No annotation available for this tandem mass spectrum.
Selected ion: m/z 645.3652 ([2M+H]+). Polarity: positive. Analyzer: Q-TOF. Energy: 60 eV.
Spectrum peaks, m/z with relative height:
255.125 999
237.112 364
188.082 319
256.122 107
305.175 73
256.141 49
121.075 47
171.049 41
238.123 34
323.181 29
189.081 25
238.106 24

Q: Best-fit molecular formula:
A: C19H22N4O
Q: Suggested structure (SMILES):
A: O=C(Nc1cccc(NC2CCCC2)c1)c1ccnc(C2CC2)n1
Q: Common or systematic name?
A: N-[3-(cyclopentylamino)phenyl]-2-cyclopropylpyrimidine-4-carboxamide
